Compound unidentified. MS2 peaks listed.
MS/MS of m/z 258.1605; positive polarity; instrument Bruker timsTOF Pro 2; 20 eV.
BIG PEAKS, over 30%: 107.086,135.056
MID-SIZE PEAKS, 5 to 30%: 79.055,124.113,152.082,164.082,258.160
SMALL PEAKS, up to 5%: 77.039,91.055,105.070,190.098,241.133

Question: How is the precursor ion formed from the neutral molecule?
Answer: [M+H-H2O]+
Question: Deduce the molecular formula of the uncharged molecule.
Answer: C15H21N3O2
Question: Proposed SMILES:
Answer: O=C(NCC1(C2(O)CCC2)CC1)c1n[nH]c2c1CCC2
